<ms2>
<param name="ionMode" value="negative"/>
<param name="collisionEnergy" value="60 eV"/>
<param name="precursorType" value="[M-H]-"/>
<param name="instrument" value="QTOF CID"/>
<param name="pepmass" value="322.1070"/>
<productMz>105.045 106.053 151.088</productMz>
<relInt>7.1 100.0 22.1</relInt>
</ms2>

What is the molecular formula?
C14H18ClN5O2
PRECURSOR_FORMULA:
C14H17ClN5O2-
Ring/double-bond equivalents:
8
Any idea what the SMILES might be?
Cn1cc(Cl)c(CNC(=O)C2CCCOC2c2cn[nH]c2)n1
